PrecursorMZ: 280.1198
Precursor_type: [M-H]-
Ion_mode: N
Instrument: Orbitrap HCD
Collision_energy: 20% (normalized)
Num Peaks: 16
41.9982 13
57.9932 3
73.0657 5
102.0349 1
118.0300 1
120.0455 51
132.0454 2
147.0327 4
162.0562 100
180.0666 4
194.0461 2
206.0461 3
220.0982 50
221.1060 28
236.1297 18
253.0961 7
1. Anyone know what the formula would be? C14H19NO5
2. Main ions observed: 253.0961 C12H15NO5-; 236.1297 C13H18NO3-; 221.1060 C12H15NO3-; 220.0982 C12H14NO3-; 162.0562 C9H8NO2-; 120.0455 C7H6NO-; 73.0657 C4H9O-; 41.9982 CNO-
3. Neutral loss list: CO2 (carbon dioxide) to 236.1297
4. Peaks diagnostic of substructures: 41.9982 = cyanate
5. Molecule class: Organic acids and derivatives > Carboxylic acids and derivatives
6. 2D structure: COc1ccccc1C(NC(=O)OC(C)(C)C)C(=O)O
